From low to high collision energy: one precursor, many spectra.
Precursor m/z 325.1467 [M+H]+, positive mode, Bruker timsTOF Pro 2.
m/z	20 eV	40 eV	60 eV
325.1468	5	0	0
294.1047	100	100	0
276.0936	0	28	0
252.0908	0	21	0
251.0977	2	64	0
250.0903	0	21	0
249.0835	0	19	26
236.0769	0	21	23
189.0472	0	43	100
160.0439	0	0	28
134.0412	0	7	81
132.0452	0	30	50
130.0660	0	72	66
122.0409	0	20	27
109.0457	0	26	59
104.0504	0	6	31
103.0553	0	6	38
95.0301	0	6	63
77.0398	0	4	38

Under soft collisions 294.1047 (C17H13FN3O+) leads; under hard collisions 189.0472 (C10H6FN2O+) leads.
Give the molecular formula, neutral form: C18H17FN4O. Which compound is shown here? 1-(4-fluorophenyl)-N-{3-[(methylamino)methyl]phenyl}-1H-pyrazole-3-carboxamide. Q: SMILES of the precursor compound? CNCc1cccc(NC(=O)c2ccn(-c3ccc(F)cc3)n2)c1.
